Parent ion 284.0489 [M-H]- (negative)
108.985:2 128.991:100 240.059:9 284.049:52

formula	C13H13ClFNO3
fragments	240.059 C12H12ClFNO-; 128.991 C6H3ClF-
neutral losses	CO2 (carbon dioxide) to 240.059
groups	carboxylic acid; amide; benzene ring; piperidine; aryl fluoride; aryl chloride
smiles	O=C(O)C1CCCN(C(=O)c2c(F)cccc2Cl)C1
name	1-(2-chloro-6-fluorobenzoyl)piperidine-3-carboxylic acid
instrument	Orbitrap ID-X
collision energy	NCE 20/30/60 merged
